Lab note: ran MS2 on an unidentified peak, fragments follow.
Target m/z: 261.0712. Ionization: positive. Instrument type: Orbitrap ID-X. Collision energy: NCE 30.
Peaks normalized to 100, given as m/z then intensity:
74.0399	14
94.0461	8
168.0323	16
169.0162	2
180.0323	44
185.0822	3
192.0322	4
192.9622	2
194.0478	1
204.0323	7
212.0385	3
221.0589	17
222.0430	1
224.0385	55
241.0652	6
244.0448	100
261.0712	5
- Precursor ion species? [M+H]+
- What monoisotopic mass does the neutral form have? 260.0640
- formula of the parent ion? C10H12ClF2N4+
- Formula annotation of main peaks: 244.0448 C10H9ClF2N3+, 224.0385 C10H8ClFN3+, 221.0589 C10H10ClN4+, 204.0323 C10H7ClN3+, 180.0323 C8H7ClN3+, 168.0323 C7H7ClN3+, 94.0461 C3H6F2N+, 74.0399 C3H5FN+
- What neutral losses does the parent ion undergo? H3N (ammonia) to 244.0448
- Give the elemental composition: C10H11ClF2N4
- Proposed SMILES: Cc1nc(NCC(F)(F)CN)c(Cl)cc1C#N
